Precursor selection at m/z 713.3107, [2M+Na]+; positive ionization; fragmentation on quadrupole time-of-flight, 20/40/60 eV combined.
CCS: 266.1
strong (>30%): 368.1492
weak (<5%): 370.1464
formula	C17H20FN5O2
fragments	368.1492 C17H20FN5NaO2+
